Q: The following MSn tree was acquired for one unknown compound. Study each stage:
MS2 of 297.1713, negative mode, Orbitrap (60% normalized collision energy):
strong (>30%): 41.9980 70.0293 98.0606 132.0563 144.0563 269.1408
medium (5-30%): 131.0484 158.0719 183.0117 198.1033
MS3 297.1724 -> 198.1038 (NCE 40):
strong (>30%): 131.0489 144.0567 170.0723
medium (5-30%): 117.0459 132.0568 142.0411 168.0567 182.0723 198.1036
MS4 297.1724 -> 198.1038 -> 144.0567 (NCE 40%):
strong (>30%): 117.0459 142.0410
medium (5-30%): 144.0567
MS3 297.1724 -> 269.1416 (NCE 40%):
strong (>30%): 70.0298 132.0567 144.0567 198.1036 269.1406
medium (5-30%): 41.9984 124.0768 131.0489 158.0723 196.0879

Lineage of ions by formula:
C17H21N4O- -(C5H9NO)-> C12H12N3- -(C4H6)-> C8H6N3-
C17H21N4O- -(C2H4)-> C15H17N4O-
Selected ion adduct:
[M-H]-
Elemental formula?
C17H22N4O
Assigned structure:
O=C(NC1CCN(c2nc3ccccc3[nH]2)CC1)C1CCC1
